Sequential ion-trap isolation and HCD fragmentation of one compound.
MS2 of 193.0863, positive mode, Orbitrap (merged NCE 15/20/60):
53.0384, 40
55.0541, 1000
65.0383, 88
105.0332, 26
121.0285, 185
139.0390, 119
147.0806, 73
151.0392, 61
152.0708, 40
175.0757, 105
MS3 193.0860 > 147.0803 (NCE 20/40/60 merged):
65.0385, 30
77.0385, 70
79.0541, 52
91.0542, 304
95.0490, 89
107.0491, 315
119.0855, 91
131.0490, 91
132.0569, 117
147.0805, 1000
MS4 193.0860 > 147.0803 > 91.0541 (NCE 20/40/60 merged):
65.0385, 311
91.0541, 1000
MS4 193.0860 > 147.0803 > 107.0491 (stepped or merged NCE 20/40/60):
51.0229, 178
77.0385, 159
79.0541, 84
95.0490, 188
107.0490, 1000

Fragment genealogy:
C11H13O3+ -(CH2O2)-> C10H11O+ -(C3H4O)-> C7H7+
C11H13O3+ -(CH2O2)-> C10H11O+ -(C3H4)-> C7H7O+
Question: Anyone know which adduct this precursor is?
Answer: [M+H]+
Question: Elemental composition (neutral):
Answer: C11H12O3
Question: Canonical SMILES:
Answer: C1(Oc2ccccc2C(=O)O)CCC1
Question: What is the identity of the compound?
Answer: 2-cyclobutoxybenzoic acid
